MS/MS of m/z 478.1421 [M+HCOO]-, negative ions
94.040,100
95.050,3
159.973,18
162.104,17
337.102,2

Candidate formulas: C16H21F6N3O4 (+0.6 ppm), C21H25Cl2N5O (+0.6 ppm), C13H25F2N5O7S (-0.9 ppm), C17H25FN3O7P (+5.7 ppm), C16H22ClF6N5 (-6.7 ppm); 198 CHNOPSFCl formulas within 10 ppm. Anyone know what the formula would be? C21H25Cl2N5O. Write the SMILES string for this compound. O=C(NC1CCCN(c2ccc(Cl)cc2Cl)C1)C1CCN(c2cnccn2)CC1. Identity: N-[1-(2,4-dichlorophenyl)piperidin-3-yl]-1-(pyrazin-2-yl)piperidine-4-carboxamide. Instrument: Bruker timsTOF Pro 2. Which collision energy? 60 eV. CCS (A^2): 232.3.
